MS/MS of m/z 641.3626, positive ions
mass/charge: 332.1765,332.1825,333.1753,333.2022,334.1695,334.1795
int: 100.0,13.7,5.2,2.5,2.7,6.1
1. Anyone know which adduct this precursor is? [2M+Na]+
2. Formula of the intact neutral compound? C16H27N3OS
3. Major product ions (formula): 332.1765 C16H27N3NaOS+
4. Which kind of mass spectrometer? Bruker timsTOF Pro 2
5. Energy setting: 40 eV
6. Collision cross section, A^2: 255.6
